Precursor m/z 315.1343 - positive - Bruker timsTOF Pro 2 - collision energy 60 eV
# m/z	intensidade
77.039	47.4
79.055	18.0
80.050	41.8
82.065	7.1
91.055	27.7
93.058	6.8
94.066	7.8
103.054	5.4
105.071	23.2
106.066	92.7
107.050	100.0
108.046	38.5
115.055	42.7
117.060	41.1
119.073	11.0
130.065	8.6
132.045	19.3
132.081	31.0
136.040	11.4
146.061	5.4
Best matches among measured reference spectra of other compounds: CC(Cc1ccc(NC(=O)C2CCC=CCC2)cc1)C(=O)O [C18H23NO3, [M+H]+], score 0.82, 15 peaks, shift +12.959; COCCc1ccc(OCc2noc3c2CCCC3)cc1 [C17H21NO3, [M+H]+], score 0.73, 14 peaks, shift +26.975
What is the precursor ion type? [M+H]+
Which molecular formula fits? C17H18N2O4
Assigned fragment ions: 115.055 C9H7+; 106.066 C7H8N+; 77.039 C6H5+
Canonical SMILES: CC(Cc1ccc(NC(=O)c2cc(C3CC3)no2)cc1)C(=O)O
